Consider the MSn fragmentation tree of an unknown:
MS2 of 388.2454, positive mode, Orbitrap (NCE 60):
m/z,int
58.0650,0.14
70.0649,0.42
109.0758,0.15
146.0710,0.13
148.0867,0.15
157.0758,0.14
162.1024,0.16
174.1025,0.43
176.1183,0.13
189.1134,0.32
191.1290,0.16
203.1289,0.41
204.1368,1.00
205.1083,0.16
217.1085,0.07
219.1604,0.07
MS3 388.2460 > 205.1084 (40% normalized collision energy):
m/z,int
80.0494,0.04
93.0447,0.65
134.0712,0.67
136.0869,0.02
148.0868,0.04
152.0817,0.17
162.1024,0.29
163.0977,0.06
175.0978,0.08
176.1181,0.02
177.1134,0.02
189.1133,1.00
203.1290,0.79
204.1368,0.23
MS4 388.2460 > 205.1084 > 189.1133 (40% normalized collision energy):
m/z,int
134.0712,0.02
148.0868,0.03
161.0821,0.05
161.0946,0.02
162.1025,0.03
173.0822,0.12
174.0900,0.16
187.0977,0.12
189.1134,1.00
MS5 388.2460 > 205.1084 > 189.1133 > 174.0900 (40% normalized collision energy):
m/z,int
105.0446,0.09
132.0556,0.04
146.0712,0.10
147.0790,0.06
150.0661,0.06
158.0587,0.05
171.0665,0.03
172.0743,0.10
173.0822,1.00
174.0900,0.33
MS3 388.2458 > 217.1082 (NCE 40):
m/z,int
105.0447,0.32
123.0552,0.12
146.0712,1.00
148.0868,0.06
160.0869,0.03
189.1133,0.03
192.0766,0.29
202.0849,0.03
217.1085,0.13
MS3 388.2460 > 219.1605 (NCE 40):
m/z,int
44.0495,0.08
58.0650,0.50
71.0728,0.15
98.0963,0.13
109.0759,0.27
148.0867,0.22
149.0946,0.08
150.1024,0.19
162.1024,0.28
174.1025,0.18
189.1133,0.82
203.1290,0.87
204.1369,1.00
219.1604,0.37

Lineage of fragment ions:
C19H30N7O2+ -(C9H17N3O)-> C10H13N4O+ -(O)-> C10H13N4+ -(CH3)-> C9H10N4+
C19H30N7O2+ -(C8H17N3O)-> C11H13N4O+
C19H30N7O2+ -(C7H11N3O2)-> C12H19N4+
Adduct: [M+H]+
Formula: C19H29N7O2
Smiles: CCc1noc(CN(C)C(=O)c2nc(C)c(C)c(N3CCC(N(C)C)C3)n2)n1
